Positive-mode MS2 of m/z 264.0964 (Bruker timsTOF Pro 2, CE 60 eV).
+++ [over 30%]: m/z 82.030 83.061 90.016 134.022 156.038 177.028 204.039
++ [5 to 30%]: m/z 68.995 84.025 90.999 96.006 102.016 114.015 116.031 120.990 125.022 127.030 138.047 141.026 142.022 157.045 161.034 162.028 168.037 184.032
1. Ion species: [M+H]+
2. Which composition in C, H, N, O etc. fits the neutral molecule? C10H12F3N3O2
3. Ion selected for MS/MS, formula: C10H13F3N3O2+
4. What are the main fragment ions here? 204.039 C7H5F3N3O+; 177.028 C6H4F3N2O+; 142.022 C5H2F2N3+; 141.026 C6H3F2N2+; 83.061 C4H7N2+
5. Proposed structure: O(C)c1cc(C(F)(F)F)nc(N2CCOCC2)n1
